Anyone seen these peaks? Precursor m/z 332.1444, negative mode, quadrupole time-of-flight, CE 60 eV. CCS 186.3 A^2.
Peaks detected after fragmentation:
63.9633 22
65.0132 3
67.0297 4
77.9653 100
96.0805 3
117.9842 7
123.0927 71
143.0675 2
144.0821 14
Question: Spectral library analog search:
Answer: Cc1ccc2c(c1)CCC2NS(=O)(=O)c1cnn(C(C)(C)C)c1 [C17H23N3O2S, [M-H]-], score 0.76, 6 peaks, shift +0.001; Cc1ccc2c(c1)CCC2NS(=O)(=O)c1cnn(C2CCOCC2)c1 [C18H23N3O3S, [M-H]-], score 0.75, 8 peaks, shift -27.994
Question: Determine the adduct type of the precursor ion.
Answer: [M-H]-
Question: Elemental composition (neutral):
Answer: C17H23N3O2S
Question: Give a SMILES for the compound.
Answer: Cc1ccc2c(c1)CCC2NS(=O)(=O)c1cnn(CC(C)C)c1
Question: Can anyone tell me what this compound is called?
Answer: N-(5-methyl-2,3-dihydro-1H-inden-1-yl)-1-(2-methylpropyl)-1H-pyrazole-4-sulfonamide
